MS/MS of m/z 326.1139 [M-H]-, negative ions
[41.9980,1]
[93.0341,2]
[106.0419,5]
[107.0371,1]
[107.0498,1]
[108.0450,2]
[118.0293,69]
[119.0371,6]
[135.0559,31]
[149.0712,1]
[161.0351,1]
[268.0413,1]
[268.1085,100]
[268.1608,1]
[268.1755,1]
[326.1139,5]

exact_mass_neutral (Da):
327.1219
Formulas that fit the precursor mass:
C14H21ClF3NO2 (-0.4 ppm), C11H18N7O3P (+0.9 ppm), C17H17N3O4 (-2.2 ppm), C11H26N3O2PS2 (+2.4 ppm), C10H14FN9O3 (+2.5 ppm); 24 CHNOPSFCl formulas within 5 ppm
What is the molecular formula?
C17H17N3O4
Rings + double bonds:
11
Report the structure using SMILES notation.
Cc1ccc(NC(=O)NN=Cc2ccc(OCC(=O)O)cc2)cc1
Instrument:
Orbitrap ID-X
Collision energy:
stepped or merged NCE 15/20/60
